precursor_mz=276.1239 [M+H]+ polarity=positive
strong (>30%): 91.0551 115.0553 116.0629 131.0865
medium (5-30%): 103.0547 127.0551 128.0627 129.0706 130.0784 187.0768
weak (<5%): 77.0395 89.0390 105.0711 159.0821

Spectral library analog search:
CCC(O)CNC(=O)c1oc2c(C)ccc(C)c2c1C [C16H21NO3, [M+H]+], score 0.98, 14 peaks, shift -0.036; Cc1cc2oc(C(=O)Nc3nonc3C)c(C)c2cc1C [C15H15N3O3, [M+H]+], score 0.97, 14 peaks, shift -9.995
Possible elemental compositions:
C10H20F3NO2S (-0.2 ppm), C12H18FNO5 (-1.0 ppm), C16H13N5 (-1.7 ppm), C15H17NO4 (+3.1 ppm), C13H14FN5O (-5.9 ppm); 19 CHNOPSFCl formulas within 10 ppm
Molecular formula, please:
C15H17NO4
Translate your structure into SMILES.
Cc1ccc(C)c2c(C)c(C(=O)NC(C)C(=O)O)oc12
Which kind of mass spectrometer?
Bruker timsTOF Pro 2
Energy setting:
60 eV
